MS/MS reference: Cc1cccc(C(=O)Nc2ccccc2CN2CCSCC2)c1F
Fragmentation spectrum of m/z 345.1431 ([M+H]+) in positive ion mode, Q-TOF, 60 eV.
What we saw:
above 30% of base peak at m/z 109.0451 / 132.0447 / 137.0400.
5-30% at m/z 77.0391 / 83.0297 / 104.0498.
below 5% at m/z 78.0343 / 123.0608.
Ion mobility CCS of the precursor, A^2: 179.9
